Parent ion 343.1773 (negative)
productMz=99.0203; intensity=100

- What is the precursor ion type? [M-H]-
- Neutral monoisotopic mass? 344.1848
- Candidate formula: C18H24N4O3
- Major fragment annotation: 99.0203 C3H3N2O2-
- Groups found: imide, urea, benzene ring, piperidine
- Structure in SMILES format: O=C(NCCN1C(=O)CNC1=O)N1CCC(Cc2ccccc2)CC1
- Which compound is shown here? 4-benzyl-N-[2-(2,5-dioxoimidazolidin-1-yl)ethyl]piperidine-1-carboxamide
- Instrument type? Bruker timsTOF Pro 2
- Which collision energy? 60 eV
- CCS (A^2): 201.8
